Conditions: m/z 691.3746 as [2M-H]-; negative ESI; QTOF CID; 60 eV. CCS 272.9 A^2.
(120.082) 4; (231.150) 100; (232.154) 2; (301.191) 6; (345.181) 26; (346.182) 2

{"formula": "C19H26N2O4", "precursor_ion": "C38H51N4O8-", "fragments": "345.181 C19H25N2O4-, 301.191 C18H25N2O2-, 231.150 C14H19N2O-", "smiles": "Cc1cc(C)c(C(=O)O)cc1NC(=O)C1CCN(C(=O)C(C)C)CC1"}
